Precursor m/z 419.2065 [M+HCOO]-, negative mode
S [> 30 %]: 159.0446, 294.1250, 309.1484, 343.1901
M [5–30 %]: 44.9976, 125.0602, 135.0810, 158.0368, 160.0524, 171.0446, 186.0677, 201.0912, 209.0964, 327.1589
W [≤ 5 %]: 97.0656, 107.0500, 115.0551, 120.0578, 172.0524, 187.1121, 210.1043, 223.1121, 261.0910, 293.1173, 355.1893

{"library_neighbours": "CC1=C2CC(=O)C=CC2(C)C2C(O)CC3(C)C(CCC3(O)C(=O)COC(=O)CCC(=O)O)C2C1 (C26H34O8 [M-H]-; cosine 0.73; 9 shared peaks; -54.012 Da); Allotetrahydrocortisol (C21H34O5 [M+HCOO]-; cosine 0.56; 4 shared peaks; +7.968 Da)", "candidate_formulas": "C15H33ClF2N4S (+0.1 ppm), C10H31ClN10OS (-2.3 ppm), C22H30O5 (-2.7 ppm); 26 CHNOPSFCl formulas within 5 ppm", "formula": "C22H30O5", "fragments": "343.1901 C21H27O4-; 309.1484 C20H21O3-; 294.1250 C19H18O3-; 209.0964 C15H13O-; 160.0524 C10H8O2-; 159.0446 C10H7O2-; 135.0810 C9H11O-; 125.0602 C7H9O2-", "class": "Steroids and steroid derivatives / Hydroxysteroids", "groups": "ketone; alcohol; steroid-type tetracycle", "smiles": "CC1CC2C(C(O)CC3(C)C2CCC3(O)C(=O)CO)C2(C)C=CC(=O)C=C12", "name": "methylprednisolone", "instrument": "Orbitrap ID-X, MSn scans merged into one pseudo-MS2", "collision_energy": "NCE 20/30/40/60 merged"}
